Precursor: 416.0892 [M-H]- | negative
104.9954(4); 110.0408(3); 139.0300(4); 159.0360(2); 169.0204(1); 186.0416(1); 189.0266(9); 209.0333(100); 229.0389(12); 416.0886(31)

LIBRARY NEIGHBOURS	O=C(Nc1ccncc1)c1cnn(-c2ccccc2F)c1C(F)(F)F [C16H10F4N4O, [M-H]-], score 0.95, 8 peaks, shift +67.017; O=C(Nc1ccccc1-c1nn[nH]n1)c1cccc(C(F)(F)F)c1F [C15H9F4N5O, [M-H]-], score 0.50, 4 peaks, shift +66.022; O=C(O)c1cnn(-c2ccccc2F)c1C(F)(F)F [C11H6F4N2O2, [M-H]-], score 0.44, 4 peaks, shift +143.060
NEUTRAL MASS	417.0961
FORMULA	C18H11F4N7O
FRAGMENTS	229.0389 C10H5F4N2-, 209.0333 C10H4F3N2-, 189.0266 C10H3F2N2-, 139.0300 C9H3N2-
SMILES	O=C(Nc1ccc(-n2nccn2)nc1)c1cnn(-c2ccccc2F)c1C(F)(F)F
INSTRUMENT	Bruker timsTOF Pro 2
COLLISION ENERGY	stepped 20/40/60 eV
CCS	195.4
